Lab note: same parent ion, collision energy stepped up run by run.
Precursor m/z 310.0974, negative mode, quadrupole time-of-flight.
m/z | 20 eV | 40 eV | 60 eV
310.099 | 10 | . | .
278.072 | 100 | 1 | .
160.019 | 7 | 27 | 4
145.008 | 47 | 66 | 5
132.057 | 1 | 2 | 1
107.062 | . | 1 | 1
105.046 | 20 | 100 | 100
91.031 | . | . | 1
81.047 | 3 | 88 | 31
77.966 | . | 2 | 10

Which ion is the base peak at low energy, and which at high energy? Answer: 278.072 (C11H12N5O2S-) and 105.046 (C6H5N2-), respectively.
adduct: [M-H]-
fragments: 278.072 C11H12N5O2S-, 160.019 C4H6N3O2S-, 145.008 C4H5N2O2S-, 105.046 C6H5N2-, 81.047 C4H5N2-, 77.966 NO2S-
formula: C12H17N5O3S
name: 5-{[(4R)-2-(1H-imidazol-2-yl)-4-methoxypyrrolidin-1-yl]sulfonyl}-1-methyl-1H-pyrazole
smiles: C1(OC)CC(c2ncc[nH]2)N(S(=O)(=O)c2ccnn2C)C1
